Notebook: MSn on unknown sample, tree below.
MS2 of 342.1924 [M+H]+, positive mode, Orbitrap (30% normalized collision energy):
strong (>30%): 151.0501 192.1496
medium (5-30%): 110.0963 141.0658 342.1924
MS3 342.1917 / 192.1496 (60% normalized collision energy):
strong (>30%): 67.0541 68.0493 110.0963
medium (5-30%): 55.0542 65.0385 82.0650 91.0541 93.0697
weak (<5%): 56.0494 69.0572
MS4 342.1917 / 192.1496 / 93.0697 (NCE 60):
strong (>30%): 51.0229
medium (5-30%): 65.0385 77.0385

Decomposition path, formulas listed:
C18H24N5O2+, minus C7H6N2O2 gives C11H18N3+, minus C4H9N3 gives C7H9+
Formula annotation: C18H23N5O2. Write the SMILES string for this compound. C12CCC(CC(n3cc(C)cn3)C1)N2C(=O)Cn1cnc(C)cc1=O.
